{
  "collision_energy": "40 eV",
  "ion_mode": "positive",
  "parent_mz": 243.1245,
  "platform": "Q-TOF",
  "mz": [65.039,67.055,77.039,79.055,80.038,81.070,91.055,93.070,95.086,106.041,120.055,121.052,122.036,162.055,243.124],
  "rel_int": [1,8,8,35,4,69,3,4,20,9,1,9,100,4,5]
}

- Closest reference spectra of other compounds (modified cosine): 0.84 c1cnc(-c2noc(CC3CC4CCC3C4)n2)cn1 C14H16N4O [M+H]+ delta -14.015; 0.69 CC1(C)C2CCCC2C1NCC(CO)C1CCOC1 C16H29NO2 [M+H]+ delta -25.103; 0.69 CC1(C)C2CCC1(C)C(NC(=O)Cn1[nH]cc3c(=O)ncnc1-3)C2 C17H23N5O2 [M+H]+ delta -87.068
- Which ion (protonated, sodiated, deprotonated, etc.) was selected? [M+H]+
- Monoisotopic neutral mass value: 242.1168
- Which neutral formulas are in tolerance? C13H14N4O (+1.9 ppm), C9H19FO6 (+2.7 ppm), C8H14F4N4 (+7.3 ppm); 12 CHNOPSFCl formulas within 10 ppm
- Molecular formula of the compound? C13H14N4O
- Which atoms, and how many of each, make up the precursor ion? C13H15N4O+
- Peak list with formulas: 121.052 C5H5N4+, 95.086 C7H11+, 81.070 C6H9+, 79.055 C6H7+, 67.055 C5H7+
- SMILES: c1cc(-c2noc(CC3CCC4CC34)n2)ncn1
